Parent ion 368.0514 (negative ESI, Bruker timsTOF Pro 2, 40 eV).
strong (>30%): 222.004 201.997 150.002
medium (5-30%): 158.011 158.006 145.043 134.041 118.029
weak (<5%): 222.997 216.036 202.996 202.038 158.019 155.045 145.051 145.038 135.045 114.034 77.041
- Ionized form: [M-H]-
- Identify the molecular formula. C18H12FN3O3S
- Which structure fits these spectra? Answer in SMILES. O=C1CC(Sc2nnc(-c3ccccc3)o2)C(=O)N1c1ccccc1F
